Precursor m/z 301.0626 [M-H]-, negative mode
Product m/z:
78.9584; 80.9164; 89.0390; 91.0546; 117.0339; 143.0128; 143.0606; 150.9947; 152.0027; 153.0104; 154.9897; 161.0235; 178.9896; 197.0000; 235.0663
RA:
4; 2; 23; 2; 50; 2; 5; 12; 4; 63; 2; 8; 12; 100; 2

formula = C17H15ClO3
fragments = 197.0000 C9H6ClO3-; 178.9896 C9H4ClO2-; 161.0235 C9H5O3-; 153.0104 C8H6ClO-; 152.0027 C8H5ClO-; 150.9947 C8H4ClO-; 117.0339 C8H5O-; 89.0390 C7H5-
groups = ester, phenol, benzene ring, aryl chloride
smiles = O=C(C=Cc1ccc(Cl)c(O)c1)OCCc1ccccc1
instrument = Orbitrap ID-X
collision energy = 60% (normalized)
